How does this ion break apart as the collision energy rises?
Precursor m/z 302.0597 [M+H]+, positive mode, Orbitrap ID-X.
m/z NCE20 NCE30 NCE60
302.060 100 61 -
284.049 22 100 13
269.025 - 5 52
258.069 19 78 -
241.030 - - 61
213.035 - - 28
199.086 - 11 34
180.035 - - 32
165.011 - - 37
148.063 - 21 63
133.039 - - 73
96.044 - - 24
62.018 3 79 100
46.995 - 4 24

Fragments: 284.049 C14H10N3O2S+, 269.025 C13H7N3O2S+, 258.069 C13H12N3OS+, 213.035 C11H7N3S+, 180.035 C8H8N2OS+, 165.011 C7H5N2OS+, 148.063 C8H8N2O+, 133.039 C7H5N2O+
Formula: C14H11N3O3S
Smiles: COc1ccc2nc(Sc3ncccc3C(=O)O)[nH]c2c1
